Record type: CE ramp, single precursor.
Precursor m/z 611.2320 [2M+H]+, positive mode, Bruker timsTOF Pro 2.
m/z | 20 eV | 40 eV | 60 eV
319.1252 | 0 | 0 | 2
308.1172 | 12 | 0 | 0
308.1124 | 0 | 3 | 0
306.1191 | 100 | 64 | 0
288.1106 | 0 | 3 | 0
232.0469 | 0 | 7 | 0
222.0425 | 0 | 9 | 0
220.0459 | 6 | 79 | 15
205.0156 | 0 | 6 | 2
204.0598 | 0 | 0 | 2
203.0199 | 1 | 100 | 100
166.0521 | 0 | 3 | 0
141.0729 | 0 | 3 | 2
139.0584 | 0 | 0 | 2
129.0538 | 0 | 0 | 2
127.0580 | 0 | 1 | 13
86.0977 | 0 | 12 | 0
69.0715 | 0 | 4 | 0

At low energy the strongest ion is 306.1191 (C13H24NO3S2+), but at high energy 203.0199 (C8H11O2S2+) outgrows it.
Which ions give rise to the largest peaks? 306.1191 C13H24NO3S2+, 220.0459 C8H14NO2S2+, 203.0199 C8H11O2S2+, 127.0580 C7H11S+, 86.0977 C5H12N+
Which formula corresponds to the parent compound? C13H23NO3S2
2D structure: CC(C)C(CO)NS(=O)(=O)c1ccc(C(C)(C)C)s1
